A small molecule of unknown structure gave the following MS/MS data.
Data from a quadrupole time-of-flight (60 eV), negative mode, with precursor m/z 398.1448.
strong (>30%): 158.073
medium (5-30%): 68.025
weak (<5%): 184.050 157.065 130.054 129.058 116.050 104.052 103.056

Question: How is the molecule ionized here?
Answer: [M+HCOO]-
Question: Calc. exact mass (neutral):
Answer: 353.1463
Question: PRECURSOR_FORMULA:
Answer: C17H19F3N5O3-
Question: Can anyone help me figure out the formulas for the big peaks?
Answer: 158.073 C9H8N3-, 157.065 C11H9O-, 68.025 C2H2N3-
Question: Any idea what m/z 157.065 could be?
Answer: C11H9O-
Question: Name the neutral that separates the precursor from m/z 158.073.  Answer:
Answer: C8H11F3N2O3
Question: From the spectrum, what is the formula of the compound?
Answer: C16H18F3N5O
Question: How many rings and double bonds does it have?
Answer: 9
Question: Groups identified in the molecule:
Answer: amide; tertiary amine; benzene ring; pyrrolidine; trifluoromethyl
Question: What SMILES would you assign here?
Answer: O=C(Cc1ccc(-n2cnnc2)cc1)NC1CCN(CC(F)(F)F)C1
Question: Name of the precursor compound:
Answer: 2-[4-(4H-1,2,4-triazol-4-yl)phenyl]-N-[1-(2,2,2-trifluoroethyl)pyrrolidin-3-yl]acetamide
